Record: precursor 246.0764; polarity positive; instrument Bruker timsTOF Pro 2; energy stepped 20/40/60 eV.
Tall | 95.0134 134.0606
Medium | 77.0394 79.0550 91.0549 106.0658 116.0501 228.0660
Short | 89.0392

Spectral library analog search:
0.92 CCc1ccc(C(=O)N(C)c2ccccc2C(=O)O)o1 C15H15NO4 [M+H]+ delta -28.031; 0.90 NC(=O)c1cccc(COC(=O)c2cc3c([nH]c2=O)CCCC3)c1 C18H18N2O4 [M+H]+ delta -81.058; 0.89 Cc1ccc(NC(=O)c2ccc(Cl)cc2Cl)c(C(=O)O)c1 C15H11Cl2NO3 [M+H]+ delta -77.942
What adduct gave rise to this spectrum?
[M+H]+
Possible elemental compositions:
C5H13ClFN5O3 (+0.1 ppm), C13H11NO4 (+1.3 ppm), C7H17Cl2N3O2 (-2.7 ppm), C6H16FN3O2S2 (+9.5 ppm); 17 CHNOPSFCl formulas within 10 ppm
Formula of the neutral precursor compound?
C13H11NO4
Assign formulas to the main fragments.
228.0660 C13H10NO3+; 134.0606 C8H8NO+; 116.0501 C8H6N+; 95.0134 C5H3O2+; 77.0394 C6H5+
Neutral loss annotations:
H2O (water) to 228.0660
Characteristic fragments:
77.0394 = phenyl
Inferred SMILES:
CN(C(=O)c1ccco1)c1ccccc1C(=O)O
Name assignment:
2-(N-methylfuran-2-amido)benzoic acid
